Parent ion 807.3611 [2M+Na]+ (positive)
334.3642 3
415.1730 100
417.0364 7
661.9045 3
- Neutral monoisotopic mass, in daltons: 392.1848
- Best-fit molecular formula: C22H24N4O3
- Any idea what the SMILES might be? CCOc1ccc(-c2noc(CN3CCc4c(cccc4NC(C)=O)C3)n2)cc1
- Instrument: Bruker timsTOF Pro 2
- Collision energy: 20 eV
- Collision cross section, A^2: 271.5
